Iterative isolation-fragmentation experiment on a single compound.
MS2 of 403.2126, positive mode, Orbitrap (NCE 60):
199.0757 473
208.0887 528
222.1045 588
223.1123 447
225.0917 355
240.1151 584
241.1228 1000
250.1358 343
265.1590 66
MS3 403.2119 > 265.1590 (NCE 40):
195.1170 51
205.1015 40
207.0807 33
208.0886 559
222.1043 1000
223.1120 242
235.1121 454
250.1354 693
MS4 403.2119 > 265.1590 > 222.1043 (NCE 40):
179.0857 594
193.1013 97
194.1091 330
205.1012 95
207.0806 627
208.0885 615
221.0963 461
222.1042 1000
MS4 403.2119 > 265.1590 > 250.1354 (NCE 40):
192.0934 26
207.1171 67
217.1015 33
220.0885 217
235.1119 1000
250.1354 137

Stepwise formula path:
C23H31O6+ -(C4H10O5)-> C19H21O+ -(C3H7)-> C16H14O+
C23H31O6+ -(C4H10O5)-> C19H21O+ -(CH3)-> C18H18O+
Question: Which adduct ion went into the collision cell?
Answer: [M+H-H2O]+
Question: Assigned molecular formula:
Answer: C23H32O7
Question: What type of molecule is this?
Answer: Prenol lipids / Diterpenoids
Question: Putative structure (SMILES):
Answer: COC(=O)C1(C)CCC(O)C2(C)c3c(O)cc(C(C)C)cc3C(O)C(OC(C)=O)C12
